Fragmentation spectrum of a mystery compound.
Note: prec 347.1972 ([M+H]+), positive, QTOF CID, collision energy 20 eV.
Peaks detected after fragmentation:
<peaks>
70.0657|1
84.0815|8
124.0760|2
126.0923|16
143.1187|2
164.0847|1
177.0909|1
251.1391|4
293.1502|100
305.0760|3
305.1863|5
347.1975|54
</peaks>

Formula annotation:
C19H26N2O4
Structure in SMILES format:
CC(=O)N1CCC(NC(=O)COc2ccc(OCC3CC3)cc2)CC1
